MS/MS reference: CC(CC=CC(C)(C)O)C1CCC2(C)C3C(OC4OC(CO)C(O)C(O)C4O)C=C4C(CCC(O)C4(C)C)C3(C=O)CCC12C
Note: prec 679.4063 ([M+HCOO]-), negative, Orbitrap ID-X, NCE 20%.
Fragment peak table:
dominant, above 30% of base peak: 44.9978 89.0240 101.0240 119.0345 161.0451 179.0554 215.0703 233.1533 377.1220 679.4055
intermediate, 5-30%: 59.0135 71.0135 113.0240 143.0348 293.0870
